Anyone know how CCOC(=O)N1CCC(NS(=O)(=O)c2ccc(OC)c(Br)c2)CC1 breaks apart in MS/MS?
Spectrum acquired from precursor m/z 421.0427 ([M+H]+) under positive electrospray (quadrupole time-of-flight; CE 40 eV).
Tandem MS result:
84.081 100 C5H10N+
112.112 21 C7H14N+
128.071 78 C6H10NO2+
184.960 20 C7H6BrO+
202.953 15
248.922 49 C7H6BrO3S+
Ion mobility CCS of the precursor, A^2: 185.4
